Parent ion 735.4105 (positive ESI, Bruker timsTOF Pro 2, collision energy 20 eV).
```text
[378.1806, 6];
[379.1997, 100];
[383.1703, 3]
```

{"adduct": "[2M+Na]+", "formula": "C21H28N2O3", "precursor_ion": "C42H56N4NaO6+", "fragments": "379.1997 C21H28N2NaO3+"}
